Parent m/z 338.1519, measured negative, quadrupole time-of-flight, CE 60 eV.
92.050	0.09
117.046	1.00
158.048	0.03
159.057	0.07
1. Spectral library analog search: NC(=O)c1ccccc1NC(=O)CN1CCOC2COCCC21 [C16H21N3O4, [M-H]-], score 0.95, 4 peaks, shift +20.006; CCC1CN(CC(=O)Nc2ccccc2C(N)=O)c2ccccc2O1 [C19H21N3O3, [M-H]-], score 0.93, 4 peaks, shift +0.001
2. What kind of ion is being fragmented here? [M-H]-
3. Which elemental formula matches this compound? C19H21N3O3
4. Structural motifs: amide; tertiary amine; benzene ring; morpholine
5. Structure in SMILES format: NC(=O)c1ccccc1NC(=O)CN1CCOCC1c1ccccc1
